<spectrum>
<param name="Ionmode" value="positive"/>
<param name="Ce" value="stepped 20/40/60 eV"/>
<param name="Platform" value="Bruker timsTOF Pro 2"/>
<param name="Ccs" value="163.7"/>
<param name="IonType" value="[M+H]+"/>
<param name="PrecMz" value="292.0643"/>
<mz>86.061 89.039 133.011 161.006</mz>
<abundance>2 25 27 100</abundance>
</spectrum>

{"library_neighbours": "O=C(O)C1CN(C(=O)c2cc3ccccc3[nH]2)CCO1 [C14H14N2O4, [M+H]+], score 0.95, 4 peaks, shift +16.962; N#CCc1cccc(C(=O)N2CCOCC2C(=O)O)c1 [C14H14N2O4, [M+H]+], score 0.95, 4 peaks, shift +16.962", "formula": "C14H13NO4S", "smiles": "O=C(O)C1COCCN1C(=O)c1cc2ccccc2s1"}
